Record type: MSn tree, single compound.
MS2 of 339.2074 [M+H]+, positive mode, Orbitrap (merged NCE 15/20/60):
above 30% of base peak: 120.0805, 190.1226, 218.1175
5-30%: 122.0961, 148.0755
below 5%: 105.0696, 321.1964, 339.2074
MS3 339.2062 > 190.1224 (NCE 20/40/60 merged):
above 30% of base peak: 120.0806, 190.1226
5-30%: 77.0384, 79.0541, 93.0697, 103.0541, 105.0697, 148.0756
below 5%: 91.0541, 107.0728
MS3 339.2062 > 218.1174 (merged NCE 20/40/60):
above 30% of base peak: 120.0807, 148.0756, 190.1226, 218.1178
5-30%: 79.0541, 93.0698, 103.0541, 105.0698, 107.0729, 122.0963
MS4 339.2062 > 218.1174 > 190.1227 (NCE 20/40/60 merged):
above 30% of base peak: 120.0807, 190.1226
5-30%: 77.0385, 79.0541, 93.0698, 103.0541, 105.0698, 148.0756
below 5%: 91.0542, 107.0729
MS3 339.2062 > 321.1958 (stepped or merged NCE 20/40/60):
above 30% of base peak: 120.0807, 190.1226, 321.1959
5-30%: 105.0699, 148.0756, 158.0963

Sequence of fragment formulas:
C21H27N2O2+ -(C9H11NO)-> C12H16NO+
C21H27N2O2+ -(C8H11N)-> C13H16NO2+ -(CO)-> C12H16NO+
C21H27N2O2+ -(H2O)-> C21H25N2O+
formula	C21H26N2O2
smiles	c1(C)ccc(NC(=O)CCCC(=O)Nc2ccc(C)c(C)c2)cc1C
name	N,N'-bis(3,4-dimethylphenyl)pentanediamide
